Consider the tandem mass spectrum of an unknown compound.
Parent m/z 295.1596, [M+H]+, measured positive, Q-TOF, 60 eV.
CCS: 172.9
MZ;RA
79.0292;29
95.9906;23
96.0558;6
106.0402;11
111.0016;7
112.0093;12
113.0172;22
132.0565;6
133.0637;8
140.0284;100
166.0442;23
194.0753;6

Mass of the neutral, [M+H]+ basis: 295.1596 - 1.0073 = 294.1523 Da
20 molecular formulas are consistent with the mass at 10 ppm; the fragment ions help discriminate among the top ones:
C9H17F3N8 -1.7 ppm, 17%
C14H22N4OS +3.0 ppm, 100%
C13H24ClFN2O2 +4.4 ppm, 67%
C12H24FN2O3P +5.0 ppm, 25%
C11H20F2N4O3 +6.7 ppm, 53%
With C14H22N4OS, the peak at m/z 95.9906 becomes C4H2NS+; with C13H24ClFN2O2 it stays unassigned.
C14H22N4OS accounts for the largest share of fragment intensity and is selected (+3.0 ppm, RDBE 6).
Fragments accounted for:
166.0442 C7H8N3S+, loss of C7H15NO
140.0284 C5H6N3S+, loss of C9H17NO
113.0172 C4H5N2S+, loss of C10H18N2O
95.9906 C4H2NS+, loss of C10H21N3O
79.0292 C4H3N2+, loss of C10H20N2OS
Structure: O=C(C)NC1CCN(c2ccc(SC(C)C)nn2)CC1 (C14H22N4OS).
